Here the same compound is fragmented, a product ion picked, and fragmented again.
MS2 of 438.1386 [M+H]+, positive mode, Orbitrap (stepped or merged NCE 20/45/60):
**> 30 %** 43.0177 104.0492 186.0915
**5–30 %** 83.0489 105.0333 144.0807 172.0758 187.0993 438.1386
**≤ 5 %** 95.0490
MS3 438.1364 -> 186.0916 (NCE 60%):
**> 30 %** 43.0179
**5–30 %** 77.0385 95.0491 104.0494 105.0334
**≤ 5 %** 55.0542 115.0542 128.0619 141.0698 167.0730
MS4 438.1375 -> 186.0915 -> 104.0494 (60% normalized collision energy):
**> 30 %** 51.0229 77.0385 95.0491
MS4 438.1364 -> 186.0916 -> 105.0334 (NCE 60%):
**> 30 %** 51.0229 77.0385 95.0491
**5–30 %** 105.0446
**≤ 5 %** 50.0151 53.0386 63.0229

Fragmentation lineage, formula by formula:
C24H24NO5S+ -(C12H12O4S)-> C12H12NO+
FORMULA: C24H23NO5S
SMILES: COC(Cc1ccc(OCCc2nc(-c3ccccc3)oc2C)c2ccsc12)C(=O)O
NAME: Aleglitazar
